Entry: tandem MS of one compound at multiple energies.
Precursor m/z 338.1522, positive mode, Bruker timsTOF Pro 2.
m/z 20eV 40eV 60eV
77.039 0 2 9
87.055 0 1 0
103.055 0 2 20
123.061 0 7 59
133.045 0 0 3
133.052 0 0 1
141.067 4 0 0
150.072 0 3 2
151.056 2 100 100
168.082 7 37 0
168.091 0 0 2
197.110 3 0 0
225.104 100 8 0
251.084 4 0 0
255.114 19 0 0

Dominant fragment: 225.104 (C11H14FN2O2+) at low energy, 151.056 (C9H8FO+) at high energy.
Q: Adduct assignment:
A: [M+H]+
Q: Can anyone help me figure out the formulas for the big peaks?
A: 255.114 C12H16FN2O3+, 225.104 C11H14FN2O2+, 168.082 C9H11FNO+, 151.056 C9H8FO+, 123.061 C8H8F+
Q: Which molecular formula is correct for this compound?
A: C16H20FN3O4
Q: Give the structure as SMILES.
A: O=C(CNC(=O)NC1CC1)NCCc1cc(F)cc2c1OCOC2
Q: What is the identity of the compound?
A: 2-[(cyclopropylcarbamoyl)amino]-N-[2-(6-fluoro-2,4-dihydro-1,3-benzodioxin-8-yl)ethyl]acetamide
